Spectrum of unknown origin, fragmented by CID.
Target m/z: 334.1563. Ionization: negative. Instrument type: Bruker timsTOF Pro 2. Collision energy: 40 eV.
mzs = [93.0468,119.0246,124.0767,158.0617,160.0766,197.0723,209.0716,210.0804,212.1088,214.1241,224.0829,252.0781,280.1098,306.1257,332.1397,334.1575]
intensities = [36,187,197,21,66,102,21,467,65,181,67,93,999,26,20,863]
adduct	[M-H]-
formula	C20H21N3O2
groups	amide; benzene ring; pyridine
smiles	C(=O)(NCc1ccc(C(=O)Nc2ccncc2)cc1)C1CC=CCC1
